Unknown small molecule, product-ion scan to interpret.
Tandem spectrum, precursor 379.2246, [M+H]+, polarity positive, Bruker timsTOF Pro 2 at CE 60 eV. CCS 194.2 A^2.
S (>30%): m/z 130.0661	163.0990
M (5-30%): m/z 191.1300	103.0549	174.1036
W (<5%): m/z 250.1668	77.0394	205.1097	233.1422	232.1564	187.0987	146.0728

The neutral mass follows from [M+H]+ as 379.2246 - 1.0073 = 378.2173 Da.
46 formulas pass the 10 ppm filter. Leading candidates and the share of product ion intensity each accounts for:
C21H26N6O +1.4 ppm, 96%
C18H27FN6O2 -1.7 ppm, 96%
C19H31N4O2P -3.0 ppm, 96%
C20H31ClN4O -3.5 ppm, 96%
Result: C21H26N6O (+1.4 ppm, RDBE 12). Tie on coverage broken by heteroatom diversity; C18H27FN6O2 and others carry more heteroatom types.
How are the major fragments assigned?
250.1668 C12H20N5O+, loss of C9H7N
205.1097 C10H13N4O+, loss of C11H14N2
191.1300 C10H15N4+, loss of C11H12N2O
174.1036 C10H12N3+, loss of C11H15N3O
163.0990 C8H11N4+, loss of C13H16N2O
130.0661 C9H8N+, loss of C12H19N5O
77.0394 C6H5+, loss of C15H22N6O; phenyl
Fragmentation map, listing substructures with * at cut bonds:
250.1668 *NC1CCN(c2nc(C(=O)NC)nc(C)c2C)C1
191.1300 *NC1CCN(c2nc(*)nc(C)c2C)C1
174.1036 *c1nc(C)c(C)c(N2CCC(*)C2)n1
130.0661 *Cc1cccc2[nH]ccc12
The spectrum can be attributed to 4-[(3R)-3-{[(1H-indol-4-yl)methyl]amino}pyrrolidin-1-yl]-N,5,6-trimethylpyrimidine-2-carboxamide, C21H26N6O, CNC(=O)c1nc(C)c(C)c(N2CCC(NCc3cccc4[nH]ccc34)C2)n1.
